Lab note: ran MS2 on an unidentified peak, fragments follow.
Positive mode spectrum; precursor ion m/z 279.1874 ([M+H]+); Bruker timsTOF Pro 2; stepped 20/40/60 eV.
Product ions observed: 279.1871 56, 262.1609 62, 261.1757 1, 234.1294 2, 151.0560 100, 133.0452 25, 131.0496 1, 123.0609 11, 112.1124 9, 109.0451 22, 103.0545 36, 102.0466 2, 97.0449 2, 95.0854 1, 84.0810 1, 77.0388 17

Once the [M+H]+ adduct is accounted for, M = 279.1874 - 1.0073 = 278.1801 Da.
The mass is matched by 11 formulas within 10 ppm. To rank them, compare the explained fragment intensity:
C16H23FN2O +2.5 ppm, 100%
C16H26N2S -5.6 ppm, 23%
C19H22N2 +6.6 ppm, 23%
Under C16H23FN2O, m/z 133.0452 reads as C9H6F+; under C19H22N2 it has no valid formula.
Fragment-based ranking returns C16H23FN2O; error = +2.5 ppm, RDBE = 6.
With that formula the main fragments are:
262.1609 C16H21FNO+, loss of ammonia (H3N)
151.0560 C9H8FO+, loss of C7H16N2
133.0452 C9H6F+, loss of C7H18N2O
123.0609 C8H8F+, loss of C8H16N2O
112.1124 C7H14N+, loss of C9H10FNO
109.0451 C7H6F+, loss of C9H18N2O; fluorobenzyl
103.0545 C8H7+, loss of C8H17FN2O
77.0388 C6H5+, loss of C10H19FN2O; phenyl
Pretty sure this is CCc1ccc(F)cc1C(=O)N1CCCCC1CCN - formula checks out as C16H23FN2O.
